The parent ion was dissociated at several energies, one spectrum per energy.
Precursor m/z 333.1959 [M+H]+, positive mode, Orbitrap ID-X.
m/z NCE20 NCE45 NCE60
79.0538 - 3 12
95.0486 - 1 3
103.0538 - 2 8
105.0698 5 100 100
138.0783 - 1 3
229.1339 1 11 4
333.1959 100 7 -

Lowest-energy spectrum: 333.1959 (C22H25N2O+) on top. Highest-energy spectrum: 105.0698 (C8H9+) on top.
Fragments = 229.1339 C14H17N2O+, 105.0698 C8H9+, 79.0538 C6H7+
Formula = C22H24N2O
Smiles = c1ccccc1CCn1c(C)cc(NCCc2ccccc2)cc1=O
